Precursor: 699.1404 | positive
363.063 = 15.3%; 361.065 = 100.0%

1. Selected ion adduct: [2M+Na]+
2. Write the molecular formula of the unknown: C15H18N2O3S2
3. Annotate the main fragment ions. 361.065 C15H18N2NaO3S2+
4. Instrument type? Bruker timsTOF Pro 2
5. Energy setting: 40 eV
6. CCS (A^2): 235.9
